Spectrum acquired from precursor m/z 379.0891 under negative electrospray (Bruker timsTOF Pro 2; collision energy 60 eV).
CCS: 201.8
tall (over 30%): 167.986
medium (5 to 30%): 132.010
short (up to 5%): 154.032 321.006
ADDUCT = [M-H]-
FORMULA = C18H21ClN2O3S
SMILES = CC(C)COc1ccc(NC(=O)c2cnc(C3CCCO3)s2)cc1Cl
